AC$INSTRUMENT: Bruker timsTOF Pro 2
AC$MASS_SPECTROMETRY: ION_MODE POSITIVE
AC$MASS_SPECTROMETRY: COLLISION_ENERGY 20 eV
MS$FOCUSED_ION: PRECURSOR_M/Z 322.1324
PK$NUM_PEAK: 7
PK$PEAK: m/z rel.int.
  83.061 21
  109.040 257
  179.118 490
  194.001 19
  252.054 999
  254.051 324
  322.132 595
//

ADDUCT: [M+H]+
FORMULA: C16H20ClN3O2
RDBE: 8
GROUPS: amide, phenol, benzene ring, pyrazole, aryl chloride
SMILES: CCC(CC)n1ncc(C(=O)Nc2c(O)cccc2Cl)c1C
NAME: N-(2-chloro-6-hydroxyphenyl)-5-methyl-1-(pentan-3-yl)-1H-pyrazole-4-carboxamide
